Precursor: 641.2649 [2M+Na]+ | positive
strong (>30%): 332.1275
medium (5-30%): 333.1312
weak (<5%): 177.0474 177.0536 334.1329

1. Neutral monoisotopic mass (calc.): 309.1376
2. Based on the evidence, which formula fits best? C16H20FNO4
3. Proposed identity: 3-[(4-ethoxy-2-fluorophenyl)carbamoyl]cyclohexane-1-carboxylic acid
4. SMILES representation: CCOc1ccc(NC(=O)C2CCCC(C(=O)O)C2)c(F)c1
5. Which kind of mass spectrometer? Bruker timsTOF Pro 2
6. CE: 20/40/60 eV combined
7. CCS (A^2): 239.2
